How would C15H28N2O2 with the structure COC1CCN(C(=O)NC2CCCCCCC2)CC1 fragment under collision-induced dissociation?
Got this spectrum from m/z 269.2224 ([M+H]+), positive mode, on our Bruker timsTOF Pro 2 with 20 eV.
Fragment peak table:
84.0812   30
116.1079   100
142.0871   15
159.1140   7
269.2226   20
CCS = 170.1
